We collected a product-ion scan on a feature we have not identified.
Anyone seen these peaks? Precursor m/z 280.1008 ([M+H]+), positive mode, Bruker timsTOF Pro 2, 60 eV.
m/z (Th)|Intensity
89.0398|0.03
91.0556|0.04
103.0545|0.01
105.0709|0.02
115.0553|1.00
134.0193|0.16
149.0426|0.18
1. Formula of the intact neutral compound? C14H17NO3S
2. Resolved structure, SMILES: CN(CCC(=O)O)C(=O)C1SCCc2ccccc21
3. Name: 3-[1-(3,4-dihydro-1H-2-benzothiopyran-1-yl)-N-methylformamido]propanoic acid
